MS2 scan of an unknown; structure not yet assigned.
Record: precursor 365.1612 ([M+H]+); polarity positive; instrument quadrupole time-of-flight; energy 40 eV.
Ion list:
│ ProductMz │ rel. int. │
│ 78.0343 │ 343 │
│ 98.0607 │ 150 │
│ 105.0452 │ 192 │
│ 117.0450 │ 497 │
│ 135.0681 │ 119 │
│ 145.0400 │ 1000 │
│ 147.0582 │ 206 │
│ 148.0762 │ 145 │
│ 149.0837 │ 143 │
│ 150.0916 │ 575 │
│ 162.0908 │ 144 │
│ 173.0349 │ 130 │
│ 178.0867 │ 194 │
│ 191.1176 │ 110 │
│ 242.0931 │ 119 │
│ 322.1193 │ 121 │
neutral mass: 364.1535
precursor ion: C20H21N4O3+
fragments: 150.0916 C9H12NO+; 145.0400 C8H5N2O+; 117.0450 C7H5N2+; 105.0452 C6H5N2+; 78.0343 C5H4N+
formula: C20H20N4O3
name: 1-(3-methoxyphenyl)-4-[3-(pyridin-2-yl)-1,2-oxazole-5-carbonyl]piperazine
smiles: COc1cccc(N2CCN(C(=O)c3cc(-c4ccccn4)no3)CC2)c1
